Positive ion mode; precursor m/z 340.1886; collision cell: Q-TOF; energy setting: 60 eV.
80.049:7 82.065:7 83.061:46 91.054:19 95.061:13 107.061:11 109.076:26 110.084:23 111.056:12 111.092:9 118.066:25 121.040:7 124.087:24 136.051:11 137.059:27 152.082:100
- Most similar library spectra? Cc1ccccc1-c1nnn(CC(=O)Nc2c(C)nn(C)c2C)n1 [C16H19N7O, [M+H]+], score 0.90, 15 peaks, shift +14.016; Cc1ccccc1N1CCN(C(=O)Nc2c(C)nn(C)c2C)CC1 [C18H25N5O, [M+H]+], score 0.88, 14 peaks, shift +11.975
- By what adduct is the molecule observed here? [M+H]+
- Candidate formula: C17H21N7O
- Please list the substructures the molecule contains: amide; benzene ring; pyrazole
- SMILES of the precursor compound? Cc1c(NC(=O)C(C)n2nnc(-c3ccc(C)cc3)n2)c(C)nn1C
